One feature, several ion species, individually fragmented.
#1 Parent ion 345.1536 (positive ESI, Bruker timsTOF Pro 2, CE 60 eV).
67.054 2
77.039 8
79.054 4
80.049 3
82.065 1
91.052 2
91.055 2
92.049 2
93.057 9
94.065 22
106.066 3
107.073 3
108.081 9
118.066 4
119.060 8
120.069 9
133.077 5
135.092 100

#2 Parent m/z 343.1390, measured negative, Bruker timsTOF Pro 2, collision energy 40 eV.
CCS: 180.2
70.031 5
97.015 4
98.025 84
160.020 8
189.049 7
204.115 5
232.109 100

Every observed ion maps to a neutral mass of 344.1463 from 345.1536 as [M+H]+, 344.1463 from 343.1390 as [M-H]-.
formula: C15H19F3N4O2
fragments: from the [M+H]+ precursor, 135.092 C8H11N2+, 120.069 C7H8N2+, 119.060 C7H7N2+, 108.081 C7H10N+, 94.065 C6H8N+
smiles: c12c(cnn1C)C(NC(=O)C1CC(=O)N(CC(F)(F)F)C1)CCC2
name: N-(1-methyl-4,5,6,7-tetrahydro-1H-indazol-4-yl)-5-oxo-1-(2,2,2-trifluoroethyl)pyrrolidine-3-carboxamide
